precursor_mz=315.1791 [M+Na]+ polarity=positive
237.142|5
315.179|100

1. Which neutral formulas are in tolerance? C15H24N4O2 (-0.2 ppm), C8H24N10S (-2.5 ppm), C14H28O6 (+4.4 ppm); 6 CHNOPSFCl formulas within 5 ppm
2. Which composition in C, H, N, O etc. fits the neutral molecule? C15H24N4O2
3. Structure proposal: COC1CCCN(C2CCCN(c3cnn(C)c3)C2=O)C1
4. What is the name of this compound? 3-methoxy-1'-(1-methyl-1H-pyrazol-4-yl)-[1,3'-bipiperidin]-2'-one
5. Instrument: Orbitrap ID-X
6. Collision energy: 20% (normalized)
